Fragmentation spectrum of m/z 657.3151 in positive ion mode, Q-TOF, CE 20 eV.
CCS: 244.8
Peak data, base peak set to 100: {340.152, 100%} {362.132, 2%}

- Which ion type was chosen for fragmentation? [2M+Na]+
- Predicted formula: C18H23NO4
- Assign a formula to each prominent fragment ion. 340.152 C18H23NNaO4+
